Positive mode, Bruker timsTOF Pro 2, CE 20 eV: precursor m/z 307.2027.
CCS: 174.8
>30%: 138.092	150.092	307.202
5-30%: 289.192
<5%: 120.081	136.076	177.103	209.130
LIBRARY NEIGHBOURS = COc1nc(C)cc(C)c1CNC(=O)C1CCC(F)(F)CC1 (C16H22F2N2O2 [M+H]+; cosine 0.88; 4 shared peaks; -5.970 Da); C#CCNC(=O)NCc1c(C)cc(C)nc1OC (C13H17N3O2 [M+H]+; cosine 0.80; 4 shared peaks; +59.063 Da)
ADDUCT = [M+H]+
FORMULA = C17H26N2O3
FRAGMENTS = 289.192 C17H25N2O2+; 150.092 C9H12NO+; 138.092 C8H12NO+
NEUTRAL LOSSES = H2O (water) to 289.192
RDBE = 6
SMILES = COc1nc(C)cc(C)c1CNC(=O)CC1(O)CCCCC1
